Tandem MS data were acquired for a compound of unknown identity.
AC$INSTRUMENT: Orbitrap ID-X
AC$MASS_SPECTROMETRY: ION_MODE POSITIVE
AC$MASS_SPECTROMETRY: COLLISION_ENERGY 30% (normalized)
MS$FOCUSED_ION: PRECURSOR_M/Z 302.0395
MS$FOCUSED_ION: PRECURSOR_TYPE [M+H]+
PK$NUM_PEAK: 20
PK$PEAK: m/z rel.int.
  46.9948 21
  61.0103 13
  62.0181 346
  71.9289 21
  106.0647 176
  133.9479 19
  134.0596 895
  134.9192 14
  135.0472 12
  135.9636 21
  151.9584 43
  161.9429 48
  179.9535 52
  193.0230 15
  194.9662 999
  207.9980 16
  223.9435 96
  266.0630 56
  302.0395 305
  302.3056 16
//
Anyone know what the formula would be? C16H12ClNOS
In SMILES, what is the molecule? CN(C(=O)c1sc2ccccc2c1Cl)c1ccccc1
